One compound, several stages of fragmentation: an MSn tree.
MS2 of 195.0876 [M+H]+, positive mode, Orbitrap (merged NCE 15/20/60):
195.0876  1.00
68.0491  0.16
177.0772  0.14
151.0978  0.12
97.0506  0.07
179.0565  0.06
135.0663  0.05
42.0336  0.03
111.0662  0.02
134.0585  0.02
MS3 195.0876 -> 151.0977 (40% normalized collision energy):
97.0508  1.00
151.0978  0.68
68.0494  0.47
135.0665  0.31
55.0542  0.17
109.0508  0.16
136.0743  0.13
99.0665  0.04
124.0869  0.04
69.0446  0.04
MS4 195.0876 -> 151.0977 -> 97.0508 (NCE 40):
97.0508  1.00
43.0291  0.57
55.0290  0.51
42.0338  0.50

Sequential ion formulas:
C8H11N4O2+ -(CO2)-> C7H11N4+ -(C4H6)-> C3H5N4+
What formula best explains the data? C8H10N4O2. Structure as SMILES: CC1=C(C(=O)O)Cn2ncnc2N1C.
